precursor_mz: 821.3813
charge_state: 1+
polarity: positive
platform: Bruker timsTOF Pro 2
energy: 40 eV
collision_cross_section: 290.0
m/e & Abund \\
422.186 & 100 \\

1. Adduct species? [2M+Na]+
2. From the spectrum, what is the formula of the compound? C22H26FN3O3
3. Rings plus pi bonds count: 11
